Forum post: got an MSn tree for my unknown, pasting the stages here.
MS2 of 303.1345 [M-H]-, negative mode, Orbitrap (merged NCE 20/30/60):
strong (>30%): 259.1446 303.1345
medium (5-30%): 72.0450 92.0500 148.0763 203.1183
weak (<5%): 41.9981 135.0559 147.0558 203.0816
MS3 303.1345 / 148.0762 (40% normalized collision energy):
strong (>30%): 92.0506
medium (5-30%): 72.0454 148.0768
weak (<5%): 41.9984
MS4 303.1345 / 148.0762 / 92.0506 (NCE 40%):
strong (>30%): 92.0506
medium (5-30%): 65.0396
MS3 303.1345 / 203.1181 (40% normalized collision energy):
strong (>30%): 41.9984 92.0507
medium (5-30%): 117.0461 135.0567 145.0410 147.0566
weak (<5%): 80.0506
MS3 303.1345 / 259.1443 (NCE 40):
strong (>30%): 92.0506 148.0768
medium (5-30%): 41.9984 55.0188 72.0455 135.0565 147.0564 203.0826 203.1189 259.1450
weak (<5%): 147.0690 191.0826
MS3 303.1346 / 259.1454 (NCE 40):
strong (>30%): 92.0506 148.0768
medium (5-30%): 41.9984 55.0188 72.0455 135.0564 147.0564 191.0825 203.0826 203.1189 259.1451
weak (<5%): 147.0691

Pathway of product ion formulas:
C16H19N2O4-, minus C7H9NO3 gives C9H10NO-, minus C3H4O gives C6H6N-
C16H19N2O4-, minus C4H4O3 gives C12H15N2O-
C16H19N2O4-, minus CO2 gives C15H19N2O2-
C16H19N2O4-, minus CO2 gives C15H19N2O2-
Best-fit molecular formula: C16H20N2O4. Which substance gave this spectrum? 1-[3-(propionylamino)benzoyl]piperidine-3-carboxylic acid. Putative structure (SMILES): CCC(=O)Nc1cccc(C(=O)N2CCCC(C(=O)O)C2)c1.
